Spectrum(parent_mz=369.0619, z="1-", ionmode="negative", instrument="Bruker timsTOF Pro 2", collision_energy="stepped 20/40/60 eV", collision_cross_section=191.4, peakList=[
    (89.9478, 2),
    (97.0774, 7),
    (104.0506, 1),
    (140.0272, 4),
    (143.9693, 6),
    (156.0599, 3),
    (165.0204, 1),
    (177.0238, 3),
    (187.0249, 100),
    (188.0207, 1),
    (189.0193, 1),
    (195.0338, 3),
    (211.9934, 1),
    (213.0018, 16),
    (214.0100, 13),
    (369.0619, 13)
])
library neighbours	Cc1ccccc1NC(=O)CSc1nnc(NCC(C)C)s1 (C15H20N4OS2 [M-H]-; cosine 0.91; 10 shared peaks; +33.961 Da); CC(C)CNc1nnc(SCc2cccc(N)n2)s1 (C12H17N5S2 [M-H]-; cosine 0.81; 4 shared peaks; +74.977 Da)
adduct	[M-H]-
formula	C15H19ClN4OS2
fragments	214.0100 C9H9ClNOS-, 143.9693 C3H2N3S2-, 140.0272 C7H7ClN-
groups	amide; thioether; benzene ring; aryl chloride
smiles	Cc1ccc(NC(=O)CSc2nnc(NCC(C)C)s2)c(Cl)c1
